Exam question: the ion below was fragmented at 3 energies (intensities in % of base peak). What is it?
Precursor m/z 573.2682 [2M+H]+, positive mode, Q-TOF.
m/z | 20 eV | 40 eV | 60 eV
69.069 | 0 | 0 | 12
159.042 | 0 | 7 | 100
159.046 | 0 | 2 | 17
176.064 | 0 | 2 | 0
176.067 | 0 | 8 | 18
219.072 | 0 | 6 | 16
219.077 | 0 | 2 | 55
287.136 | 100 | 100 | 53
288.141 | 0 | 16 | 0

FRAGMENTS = 219.072 C12H9F2N2+; 176.067 C8H9F3N+; 159.042 C8H6F3+; 69.069 C5H9+
FORMULA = C14H17F3N2O
SMILES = O=C(NCc1ccc(C(F)(F)F)cc1)NC1CCCC1
